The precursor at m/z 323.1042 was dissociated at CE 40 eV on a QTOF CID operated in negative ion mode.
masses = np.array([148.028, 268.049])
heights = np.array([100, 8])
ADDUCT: [M-H]-
NEUTRAL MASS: 324.1110
FORMULA: C18H16N2O4
SMILES: O=C(Nc1ccc2oc(=O)[nH]c2c1)c1ccccc1OCC1CC1
